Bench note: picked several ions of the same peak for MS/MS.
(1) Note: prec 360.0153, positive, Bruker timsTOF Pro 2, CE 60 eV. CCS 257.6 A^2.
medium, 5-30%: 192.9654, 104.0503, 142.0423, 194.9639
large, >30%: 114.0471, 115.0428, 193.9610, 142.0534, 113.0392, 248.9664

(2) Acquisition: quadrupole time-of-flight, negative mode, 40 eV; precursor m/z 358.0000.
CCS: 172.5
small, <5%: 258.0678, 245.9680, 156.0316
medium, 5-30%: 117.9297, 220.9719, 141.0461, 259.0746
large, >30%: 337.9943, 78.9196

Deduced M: 359.0080 from 360.0153 as [M+H]+; 359.0073 from 358.0000 as [M-H]-.
FORMULA	C16H11BrFN3O
FRAGMENTS	from the [M-H]- precursor, 337.9943 C16H9BrN3O-; 259.0746 C16H9N3O-; 220.9719 C9H6BrN2-; 141.0461 C9H5N2-; 78.9196 Br-
SMILES	O=C(Nc1ccccc1F)c1[nH]nc(-c2ccccc2)c1Br
